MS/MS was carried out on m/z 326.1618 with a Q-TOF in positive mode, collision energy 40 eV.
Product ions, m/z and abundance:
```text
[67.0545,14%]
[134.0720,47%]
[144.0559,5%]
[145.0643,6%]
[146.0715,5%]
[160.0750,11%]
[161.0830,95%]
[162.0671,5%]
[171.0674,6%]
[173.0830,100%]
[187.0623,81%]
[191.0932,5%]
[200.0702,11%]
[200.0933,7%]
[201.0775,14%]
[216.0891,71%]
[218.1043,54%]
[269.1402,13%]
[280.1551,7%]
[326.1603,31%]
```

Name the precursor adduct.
[M+H]+
Which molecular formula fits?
C17H19N5O2
What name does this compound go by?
2-(cyclopent-2-en-1-yl)-N-({[4-(1H-1,2,4-triazol-1-yl)phenyl]carbamoyl}methyl)acetamide
Annotated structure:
O=C(CC1C=CCC1)NCC(=O)Nc1ccc(-n2cncn2)cc1
